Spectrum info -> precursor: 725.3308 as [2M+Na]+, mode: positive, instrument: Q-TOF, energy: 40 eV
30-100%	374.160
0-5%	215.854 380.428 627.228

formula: C19H21N5O2
precursor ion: C38H42N10NaO4+
